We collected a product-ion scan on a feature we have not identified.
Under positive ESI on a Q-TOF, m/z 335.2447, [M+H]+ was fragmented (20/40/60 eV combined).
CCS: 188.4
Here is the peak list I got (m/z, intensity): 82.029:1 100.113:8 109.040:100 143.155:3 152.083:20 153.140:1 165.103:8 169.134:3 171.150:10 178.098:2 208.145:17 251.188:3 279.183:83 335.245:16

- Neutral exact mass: 334.2369
- What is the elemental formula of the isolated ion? C18H31N4O2+
- Product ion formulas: 279.183 C14H23N4O2+, 208.145 C11H18N3O+, 171.150 C9H19N2O+, 152.083 C7H10N3O+, 109.040 C5H5N2O+
- Write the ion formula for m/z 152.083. C7H10N3O+
- Parent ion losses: C4H8 (butene) to 279.183
- MolecularFormula: C18H30N4O2
- Equivalents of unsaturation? 6
- Notes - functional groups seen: amide; lactam; piperazine; pyrazole
- Deduced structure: Cc1nn(C(C)(C)C)cc1C(=O)N1CCN(CC(C)C)C(=O)C1C
